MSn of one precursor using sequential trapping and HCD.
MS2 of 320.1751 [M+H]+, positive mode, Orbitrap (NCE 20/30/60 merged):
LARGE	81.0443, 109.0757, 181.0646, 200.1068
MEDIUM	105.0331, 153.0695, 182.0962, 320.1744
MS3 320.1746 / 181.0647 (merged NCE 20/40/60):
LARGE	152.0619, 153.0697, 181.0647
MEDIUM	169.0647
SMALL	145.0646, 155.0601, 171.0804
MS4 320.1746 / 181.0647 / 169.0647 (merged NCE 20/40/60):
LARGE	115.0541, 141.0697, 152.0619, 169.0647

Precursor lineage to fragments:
C20H22N3O+, minus C7H13N3 gives C13H9O+, minus C gives C12H9O+
Suggest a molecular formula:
C20H21N3O
Proposed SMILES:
c1c(CN(C)C(=O)c2ccc(-c3ccccc3)cc2)cnn1CC
